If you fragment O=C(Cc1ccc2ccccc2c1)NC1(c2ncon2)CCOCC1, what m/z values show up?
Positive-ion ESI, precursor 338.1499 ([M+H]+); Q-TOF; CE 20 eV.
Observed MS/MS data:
mass/charge	Relative intensity	Annotation
100.0760	80	C5H10NO+
123.0560	142	C6H7N2O+
125.0718	26	C6H9N2O+
141.0700	631	C11H9+
153.0665	446	C7H9N2O2+
170.0929	1000	C7H12N3O2+
186.0922	186	C12H12NO+
338.1501	178	C19H20N3O3+
